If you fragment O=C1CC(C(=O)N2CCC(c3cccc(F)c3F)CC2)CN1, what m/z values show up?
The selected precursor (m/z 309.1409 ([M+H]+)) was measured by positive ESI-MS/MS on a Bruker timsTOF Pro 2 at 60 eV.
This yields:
Large (over 30%): 198.110 [C11H14F2N+] 153.052 [C9H7F2+] 133.046 127.036 [C7H5F2+] 84.045 [C4H6NO+]
Medium (5 to 30%): 214.092 199.106 196.094 [C11H12F2N+] 166.061 [C10H8F2+] 165.055 165.053 [C10H7F2+] 164.044 [C10H6F2+] 151.034 146.052 [C10H7F+] 141.051 [C8H7F2+] 139.038 [C8H5F2+]
Ion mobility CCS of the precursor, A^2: 173.7
